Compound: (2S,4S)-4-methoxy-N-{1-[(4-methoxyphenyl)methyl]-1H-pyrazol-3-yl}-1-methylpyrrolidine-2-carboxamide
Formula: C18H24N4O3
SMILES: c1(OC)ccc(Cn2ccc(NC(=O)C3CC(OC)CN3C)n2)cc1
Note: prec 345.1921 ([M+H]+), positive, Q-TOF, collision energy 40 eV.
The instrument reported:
**30-100%** 121.065 [C8H9O+]
**5-30%** 82.065 [C5H8N+]	114.092 [C6H12NO+]
**0-5%** 91.055 [C7H7+]
